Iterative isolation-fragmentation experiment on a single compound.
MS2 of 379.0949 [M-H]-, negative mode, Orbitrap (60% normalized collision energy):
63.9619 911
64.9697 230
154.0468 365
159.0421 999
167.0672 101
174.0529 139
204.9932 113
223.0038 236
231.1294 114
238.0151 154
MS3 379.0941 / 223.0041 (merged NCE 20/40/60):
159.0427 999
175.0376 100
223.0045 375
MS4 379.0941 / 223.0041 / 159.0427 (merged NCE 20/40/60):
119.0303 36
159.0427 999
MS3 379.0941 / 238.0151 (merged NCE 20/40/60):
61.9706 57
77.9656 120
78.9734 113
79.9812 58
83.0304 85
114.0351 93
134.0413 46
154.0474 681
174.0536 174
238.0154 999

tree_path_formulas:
C15H18F3N2O4S-, minus C7H11NO2 gives C8H7F3NO2S-
Elemental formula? C15H19F3N2O4S
Annotation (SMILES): Cc1cc(C(F)(F)F)ccc1S(=O)(=O)NC1CCN(CC(=O)O)CC1
